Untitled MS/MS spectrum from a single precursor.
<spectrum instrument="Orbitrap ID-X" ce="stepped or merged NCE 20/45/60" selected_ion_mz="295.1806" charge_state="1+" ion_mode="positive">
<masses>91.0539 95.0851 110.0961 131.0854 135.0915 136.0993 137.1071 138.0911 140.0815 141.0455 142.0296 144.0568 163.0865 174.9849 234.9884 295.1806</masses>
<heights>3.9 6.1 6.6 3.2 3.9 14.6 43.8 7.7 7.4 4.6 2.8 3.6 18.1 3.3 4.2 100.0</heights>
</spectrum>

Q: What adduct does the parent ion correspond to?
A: [M+H]+
Q: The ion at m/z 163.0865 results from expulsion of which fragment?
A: C10H12
Q: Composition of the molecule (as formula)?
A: C19H22N2O
Q: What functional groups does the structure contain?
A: amide, benzene ring, pyridine
Q: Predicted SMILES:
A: Cc1cc(C)c(NC(=O)C2CC2c2ccccc2C)c(C)n1
